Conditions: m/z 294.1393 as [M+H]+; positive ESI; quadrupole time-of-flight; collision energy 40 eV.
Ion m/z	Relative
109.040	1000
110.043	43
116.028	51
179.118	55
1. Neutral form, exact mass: 293.1310
2. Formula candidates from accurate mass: C13H19N5OS (+3.4 ppm), C12H21ClFN3O2 (+4.7 ppm), C12H23NO5S (+7.9 ppm), C10H23N5OS2 (-8.1 ppm); 23 CHNOPSFCl formulas within 10 ppm
3. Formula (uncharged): C13H19N5OS
4. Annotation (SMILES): CCC(CC)n1nc(C(=O)Nc2nnc(C)s2)cc1C
